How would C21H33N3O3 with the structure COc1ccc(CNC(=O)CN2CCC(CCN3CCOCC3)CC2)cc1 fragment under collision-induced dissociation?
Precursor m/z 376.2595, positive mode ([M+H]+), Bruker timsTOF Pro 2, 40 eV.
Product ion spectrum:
96.0813 / 4 "C6H10N+"; 112.1117 / 2 "C7H14N+"; 121.0649 / 100 "C8H9O+"; 124.1125 / 13 "C8H14N+"; 126.1279 / 49 "C8H16N+"; 181.1338 / 5 "C10H17N2O+"; 182.1542 / 2 "C11H20NO+"; 211.1813 / 4 "C12H23N2O+"; 289.1914 / 88 "C17H25N2O2+"
CCS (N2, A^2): 192.9
